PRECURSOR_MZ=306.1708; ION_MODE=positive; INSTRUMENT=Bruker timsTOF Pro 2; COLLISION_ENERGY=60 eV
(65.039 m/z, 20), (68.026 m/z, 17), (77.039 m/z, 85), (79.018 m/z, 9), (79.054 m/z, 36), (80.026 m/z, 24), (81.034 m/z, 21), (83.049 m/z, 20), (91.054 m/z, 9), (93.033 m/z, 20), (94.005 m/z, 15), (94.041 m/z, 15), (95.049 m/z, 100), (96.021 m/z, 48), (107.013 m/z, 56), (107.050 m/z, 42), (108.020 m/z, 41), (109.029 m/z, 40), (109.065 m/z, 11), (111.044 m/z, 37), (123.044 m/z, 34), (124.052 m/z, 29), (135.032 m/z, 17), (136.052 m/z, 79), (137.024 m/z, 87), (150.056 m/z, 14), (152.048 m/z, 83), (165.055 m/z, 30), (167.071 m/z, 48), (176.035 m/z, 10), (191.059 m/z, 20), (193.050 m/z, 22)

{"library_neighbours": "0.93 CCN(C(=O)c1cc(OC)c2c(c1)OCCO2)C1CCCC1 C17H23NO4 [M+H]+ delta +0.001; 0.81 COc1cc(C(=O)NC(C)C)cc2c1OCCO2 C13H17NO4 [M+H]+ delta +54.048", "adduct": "[M+H]+", "candidate_formulas": "C17H23NO4 (+2.7 ppm), C11H24N5O3P (+6.1 ppm), C10H20FN7O3 (+7.7 ppm); 18 CHNOPSFCl formulas within 10 ppm", "formula": "C17H23NO4", "precursor_ion": "C17H24NO4+", "fragments": "137.024 C7H5O3+, 136.052 C8H8O2+, 107.013 C6H3O2+, 95.049 C6H7O+, 77.039 C6H5+", "smiles": "COc1cc(C(=O)N(C)C2CCCCC2)cc2c1OCCO2"}
